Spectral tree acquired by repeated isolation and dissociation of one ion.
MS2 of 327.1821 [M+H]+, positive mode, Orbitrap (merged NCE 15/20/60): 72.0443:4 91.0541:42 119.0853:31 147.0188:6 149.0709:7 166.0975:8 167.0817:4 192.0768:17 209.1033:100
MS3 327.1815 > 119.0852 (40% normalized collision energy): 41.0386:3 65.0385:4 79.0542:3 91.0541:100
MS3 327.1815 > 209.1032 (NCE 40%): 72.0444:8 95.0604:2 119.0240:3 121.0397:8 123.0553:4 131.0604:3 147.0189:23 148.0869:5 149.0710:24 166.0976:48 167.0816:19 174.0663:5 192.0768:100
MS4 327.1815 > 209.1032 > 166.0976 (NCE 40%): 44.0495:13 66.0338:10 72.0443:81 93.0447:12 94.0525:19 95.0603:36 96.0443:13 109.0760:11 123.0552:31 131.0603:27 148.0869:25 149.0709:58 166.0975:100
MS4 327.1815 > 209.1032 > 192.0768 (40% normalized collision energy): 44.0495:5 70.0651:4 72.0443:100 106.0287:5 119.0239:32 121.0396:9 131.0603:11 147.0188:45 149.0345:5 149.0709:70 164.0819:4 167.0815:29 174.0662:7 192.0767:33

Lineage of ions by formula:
C18H23N4O2+ -(C9H12N4O2)-> C9H11+
C18H23N4O2+ -(C9H10)-> C9H13N4O2+ -(CHNO)-> C8H12N3O+
C18H23N4O2+ -(C9H10)-> C9H13N4O2+ -(H3N)-> C9H10N3O2+
Formula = C18H22N4O2
Smiles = CN(C)C(=O)c1ccnc(NC(=O)NC(C)(C)c2ccccc2)c1
